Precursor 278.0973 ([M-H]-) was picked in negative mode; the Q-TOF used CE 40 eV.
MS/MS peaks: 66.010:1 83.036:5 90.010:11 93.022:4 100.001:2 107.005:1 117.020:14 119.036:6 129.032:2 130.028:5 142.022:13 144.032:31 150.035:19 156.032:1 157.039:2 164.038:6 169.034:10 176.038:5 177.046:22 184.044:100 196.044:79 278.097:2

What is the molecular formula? C11H11F2N7. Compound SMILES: FC(F)c1cc(NCCc2cc[nH]n2)n2ncnc2n1. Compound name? 5-(difluoromethyl)-N-[2-(1H-pyrazol-3-yl)ethyl]-[1,2,4]triazolo[1,5-a]pyrimidin-7-amine.
